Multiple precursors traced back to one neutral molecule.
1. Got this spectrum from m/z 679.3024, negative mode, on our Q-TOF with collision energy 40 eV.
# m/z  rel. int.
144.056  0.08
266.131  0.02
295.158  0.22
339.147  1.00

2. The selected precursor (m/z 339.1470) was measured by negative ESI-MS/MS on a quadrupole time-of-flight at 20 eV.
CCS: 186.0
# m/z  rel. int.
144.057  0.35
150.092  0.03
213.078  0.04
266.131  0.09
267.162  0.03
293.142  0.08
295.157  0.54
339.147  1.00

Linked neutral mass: 340.1548 from 679.3024 as [2M-H]-, 340.1543 from 339.1470 as [M-H]-
Neutral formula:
C18H20N4O3
Fragment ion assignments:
from the [2M-H]- precursor, 339.147 C18H19N4O3-; 295.158 C17H19N4O-; 144.056 C8H6N3-
Assigned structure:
O=C(O)C1CC2CCCCC2N1C(=O)c1ccc(-n2cncn2)cc1
